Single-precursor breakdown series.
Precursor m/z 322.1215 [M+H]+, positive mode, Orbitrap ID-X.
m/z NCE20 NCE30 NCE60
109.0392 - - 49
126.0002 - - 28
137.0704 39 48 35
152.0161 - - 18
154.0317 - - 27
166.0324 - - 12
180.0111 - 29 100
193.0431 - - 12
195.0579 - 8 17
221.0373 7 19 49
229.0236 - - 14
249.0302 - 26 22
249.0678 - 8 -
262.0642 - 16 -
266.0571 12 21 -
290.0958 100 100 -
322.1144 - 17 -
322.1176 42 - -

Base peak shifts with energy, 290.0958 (C14H16N3O2S+) first, then 180.0111 (C8H6NO2S+) at the top of the ramp.
1. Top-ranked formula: C15H19N3O3S
2. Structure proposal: CCn1cc(C(=O)Nc2sc(C)c(C)c2C(=O)OC)c(C)n1
